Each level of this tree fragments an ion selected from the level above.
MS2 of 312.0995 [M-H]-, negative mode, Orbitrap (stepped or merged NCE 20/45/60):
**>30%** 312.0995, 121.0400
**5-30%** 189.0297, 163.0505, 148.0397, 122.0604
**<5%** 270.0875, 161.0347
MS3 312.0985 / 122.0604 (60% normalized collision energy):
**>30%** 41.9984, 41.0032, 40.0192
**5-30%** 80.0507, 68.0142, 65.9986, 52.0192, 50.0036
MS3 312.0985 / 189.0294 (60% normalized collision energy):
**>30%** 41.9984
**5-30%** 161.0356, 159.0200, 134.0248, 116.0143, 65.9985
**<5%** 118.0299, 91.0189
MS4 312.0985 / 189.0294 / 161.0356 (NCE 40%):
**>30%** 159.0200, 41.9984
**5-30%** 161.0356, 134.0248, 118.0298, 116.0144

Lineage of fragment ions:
C16H14N3O4-, minus C9H6N2O3 gives C7H8NO-
C16H14N3O4-, minus C7H9NO gives C9H5N2O3-, minus CO gives C8H5N2O2-
1. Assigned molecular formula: C16H15N3O4
2. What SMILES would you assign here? Cc1cc(C)c(C(=O)Nc2ccc3c(c2)NC(=O)CO3)c(=O)[nH]1
